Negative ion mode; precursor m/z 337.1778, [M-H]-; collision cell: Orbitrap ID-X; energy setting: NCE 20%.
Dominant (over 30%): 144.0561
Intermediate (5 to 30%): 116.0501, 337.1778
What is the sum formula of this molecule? C18H22N6O. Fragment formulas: 144.0561 C8H6N3-. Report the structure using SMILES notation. CC(C)c1cc(C(=O)NCCn2cc(-c3ccccc3)nn2)n(C)n1.
